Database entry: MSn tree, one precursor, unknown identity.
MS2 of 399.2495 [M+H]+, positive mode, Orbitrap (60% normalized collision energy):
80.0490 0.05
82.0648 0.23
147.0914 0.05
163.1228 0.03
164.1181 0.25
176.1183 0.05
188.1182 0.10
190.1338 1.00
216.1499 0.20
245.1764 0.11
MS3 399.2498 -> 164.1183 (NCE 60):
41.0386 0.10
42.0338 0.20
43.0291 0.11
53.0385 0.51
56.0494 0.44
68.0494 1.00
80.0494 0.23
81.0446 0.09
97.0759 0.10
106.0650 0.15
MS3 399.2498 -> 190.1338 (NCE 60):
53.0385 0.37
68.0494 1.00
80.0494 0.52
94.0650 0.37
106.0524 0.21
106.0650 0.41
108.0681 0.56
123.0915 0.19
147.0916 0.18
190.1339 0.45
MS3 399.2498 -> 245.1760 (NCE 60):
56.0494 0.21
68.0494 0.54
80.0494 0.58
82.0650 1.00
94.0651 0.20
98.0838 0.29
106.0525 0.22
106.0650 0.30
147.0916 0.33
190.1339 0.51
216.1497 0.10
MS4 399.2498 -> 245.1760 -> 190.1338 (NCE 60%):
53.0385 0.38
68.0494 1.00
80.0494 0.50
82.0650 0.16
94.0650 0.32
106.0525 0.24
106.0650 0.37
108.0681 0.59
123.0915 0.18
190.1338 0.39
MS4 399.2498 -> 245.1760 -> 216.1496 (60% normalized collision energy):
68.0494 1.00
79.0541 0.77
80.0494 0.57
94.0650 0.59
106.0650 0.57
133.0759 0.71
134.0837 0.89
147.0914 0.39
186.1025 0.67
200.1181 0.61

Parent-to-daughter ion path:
C21H31N6O2+ -(C12H17N3O2)-> C9H14N3+
C21H31N6O2+ -(C10H15N3O2)-> C11H16N3+
C21H31N6O2+ -(C7H10N2O2)-> C14H21N4+ -(C3H5N)-> C11H16N3+
C21H31N6O2+ -(C7H10N2O2)-> C14H21N4+ -(CH3N)-> C13H18N3+
FORMULA: C21H30N6O2
SMILES: Cc1nc(C2CC2)nc(N2CCN(Cc3nnc(C4CCOCC4)o3)CC2)c1C
